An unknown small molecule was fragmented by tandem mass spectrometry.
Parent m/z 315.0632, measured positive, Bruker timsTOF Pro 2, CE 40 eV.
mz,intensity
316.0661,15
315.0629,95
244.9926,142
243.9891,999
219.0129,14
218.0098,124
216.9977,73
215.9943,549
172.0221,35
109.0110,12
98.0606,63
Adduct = [M+H]+
Formula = C16H14N2OS2
Smiles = O=C(c1ccc(-c2nc3ccccc3s2)s1)N1CCCC1
